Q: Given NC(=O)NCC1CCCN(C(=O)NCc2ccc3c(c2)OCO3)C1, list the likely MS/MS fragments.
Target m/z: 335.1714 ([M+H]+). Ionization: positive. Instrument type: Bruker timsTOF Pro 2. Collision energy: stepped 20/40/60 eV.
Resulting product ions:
strong (>30%): 135.044 318.145
medium (5-30%): 77.039 141.103 167.082 196.109
weak (<5%): 79.055 105.034
